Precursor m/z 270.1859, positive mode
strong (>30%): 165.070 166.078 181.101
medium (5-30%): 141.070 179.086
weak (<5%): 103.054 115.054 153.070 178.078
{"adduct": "[M+H]+", "formula": "C18H23NO", "fragments": "181.101 C14H13+; 179.086 C14H11+; 166.078 C13H10+; 165.070 C13H9+; 153.070 C12H9+", "class": "Benzene and substituted derivatives / Diphenylmethanes", "groups": "tertiary amine; benzene ring", "smiles": "Cc1ccccc1C(OCCN(C)C)c1ccccc1", "name": "Lopac-O-3752", "instrument": "Orbitrap ID-X", "collision_energy": "merged NCE 15/20/60"}
